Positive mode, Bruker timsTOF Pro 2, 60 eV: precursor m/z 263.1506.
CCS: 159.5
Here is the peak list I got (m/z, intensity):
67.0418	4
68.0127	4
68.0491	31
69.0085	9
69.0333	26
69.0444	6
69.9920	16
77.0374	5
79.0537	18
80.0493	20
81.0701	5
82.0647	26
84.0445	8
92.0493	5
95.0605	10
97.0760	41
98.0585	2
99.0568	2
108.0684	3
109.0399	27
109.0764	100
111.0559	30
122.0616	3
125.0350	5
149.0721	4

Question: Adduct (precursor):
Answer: [M+H]+
Question: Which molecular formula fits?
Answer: C13H18N4O2
Question: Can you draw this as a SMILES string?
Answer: Cc1cc(C)n(CC(C)C(=O)Nc2cc(C)on2)n1
Question: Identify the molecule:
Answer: 3-(3,5-dimethyl-1H-pyrazol-1-yl)-2-methyl-N-(5-methyl-1,2-oxazol-3-yl)propanamide
